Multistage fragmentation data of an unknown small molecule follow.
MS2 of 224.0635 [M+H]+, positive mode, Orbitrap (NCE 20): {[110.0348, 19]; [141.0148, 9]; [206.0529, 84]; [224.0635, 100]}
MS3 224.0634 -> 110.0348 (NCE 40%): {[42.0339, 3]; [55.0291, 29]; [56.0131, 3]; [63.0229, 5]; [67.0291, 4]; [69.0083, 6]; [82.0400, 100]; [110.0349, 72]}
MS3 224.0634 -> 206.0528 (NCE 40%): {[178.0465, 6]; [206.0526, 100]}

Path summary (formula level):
C10H8F2N3O+ -(C6H4F2)-> C4H4N3O+
C10H8F2N3O+ -(H2O)-> C10H6F2N3+
{"formula": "C10H7F2N3O", "smiles": "O=C(Nc1ccn[nH]1)c1c(F)cccc1F", "name": "CRAC intermediate 1"}
